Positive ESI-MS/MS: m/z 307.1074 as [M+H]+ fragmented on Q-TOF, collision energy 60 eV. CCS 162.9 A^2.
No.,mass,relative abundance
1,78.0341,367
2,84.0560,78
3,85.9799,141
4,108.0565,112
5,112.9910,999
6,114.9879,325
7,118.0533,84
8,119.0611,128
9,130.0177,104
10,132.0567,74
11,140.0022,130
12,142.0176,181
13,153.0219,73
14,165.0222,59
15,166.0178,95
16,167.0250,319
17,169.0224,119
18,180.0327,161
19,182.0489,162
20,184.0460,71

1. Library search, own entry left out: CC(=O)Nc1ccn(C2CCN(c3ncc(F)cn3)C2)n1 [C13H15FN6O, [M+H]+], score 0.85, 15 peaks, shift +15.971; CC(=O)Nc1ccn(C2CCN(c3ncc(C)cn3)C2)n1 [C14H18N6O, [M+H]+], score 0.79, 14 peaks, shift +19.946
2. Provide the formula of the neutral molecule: C13H15ClN6O
3. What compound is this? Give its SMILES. CC(=O)Nc1ccn(C2CCN(c3ncc(Cl)cn3)C2)n1
